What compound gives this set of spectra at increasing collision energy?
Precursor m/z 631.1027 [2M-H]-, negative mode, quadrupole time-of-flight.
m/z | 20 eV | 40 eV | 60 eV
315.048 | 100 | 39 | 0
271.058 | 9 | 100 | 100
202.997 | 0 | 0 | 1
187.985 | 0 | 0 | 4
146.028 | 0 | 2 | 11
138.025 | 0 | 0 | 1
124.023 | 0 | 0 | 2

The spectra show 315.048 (C12H15N2O4S2-) as the strongest signal at low energy, with 271.058 (C11H15N2O2S2-) taking its place at high energy.
1. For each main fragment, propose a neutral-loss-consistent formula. 315.048 C12H15N2O4S2-; 271.058 C11H15N2O2S2-; 146.028 C5H8NO2S-
2. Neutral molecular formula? C12H16N2O4S2
3. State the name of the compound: 1-[(2-cyclopropyl-1,3-thiazol-5-yl)sulfonyl]piperidine-3-carboxylic acid
4. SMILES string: O=C(O)C1CCCN(S(=O)(=O)c2cnc(C3CC3)s2)C1
